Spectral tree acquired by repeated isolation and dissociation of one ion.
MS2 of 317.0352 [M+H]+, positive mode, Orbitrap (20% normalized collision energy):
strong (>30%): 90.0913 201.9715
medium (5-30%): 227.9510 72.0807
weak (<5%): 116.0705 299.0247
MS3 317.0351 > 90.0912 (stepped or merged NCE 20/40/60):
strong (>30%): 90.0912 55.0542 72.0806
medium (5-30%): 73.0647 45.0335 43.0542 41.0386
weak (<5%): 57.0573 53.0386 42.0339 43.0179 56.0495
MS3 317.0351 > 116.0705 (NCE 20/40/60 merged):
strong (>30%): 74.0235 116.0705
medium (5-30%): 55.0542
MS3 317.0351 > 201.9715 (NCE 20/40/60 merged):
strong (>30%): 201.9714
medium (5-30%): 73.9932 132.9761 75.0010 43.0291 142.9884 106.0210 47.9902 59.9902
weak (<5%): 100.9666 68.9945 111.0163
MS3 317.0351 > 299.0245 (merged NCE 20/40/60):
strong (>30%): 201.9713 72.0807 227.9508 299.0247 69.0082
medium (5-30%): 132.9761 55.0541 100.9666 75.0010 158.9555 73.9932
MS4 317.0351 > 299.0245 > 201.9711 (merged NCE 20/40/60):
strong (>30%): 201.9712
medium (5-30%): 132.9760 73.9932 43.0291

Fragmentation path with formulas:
C8H12F3N4O2S2+ -(C4F3N3OS2)-> C4H12NO+
C8H12F3N4O2S2+ -(C3H2F3N3S2)-> C5H10NO2+
C8H12F3N4O2S2+ -(C5H9NO2)-> C3H3F3N3S2+
C8H12F3N4O2S2+ -(H2O)-> C8H10F3N4OS2+ -(C5H7NO)-> C3H3F3N3S2+
{"formula": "C8H11F3N4O2S2", "smiles": "CC(CO)CNC(=O)Nc1nnc(SC(F)(F)F)s1"}
